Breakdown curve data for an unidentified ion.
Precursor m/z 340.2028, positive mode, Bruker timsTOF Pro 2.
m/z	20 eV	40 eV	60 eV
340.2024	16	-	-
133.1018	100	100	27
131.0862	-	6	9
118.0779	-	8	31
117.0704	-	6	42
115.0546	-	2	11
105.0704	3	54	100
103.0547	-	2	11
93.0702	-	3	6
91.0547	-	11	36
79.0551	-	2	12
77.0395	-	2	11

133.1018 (C10H13+) rules the low-energy spectrum, and 105.0704 (C8H9+) rules the high-energy one.
Adduct	[M+H]+
Formula	C20H25N3O2
Name	4-(4-{[4-(propan-2-yl)phenyl]methyl}piperazine-1-carbonyl)-1,2-dihydropyridin-2-one
Smiles	CC(C)c1ccc(CN2CCN(C(=O)c3cc[nH]c(=O)c3)CC2)cc1
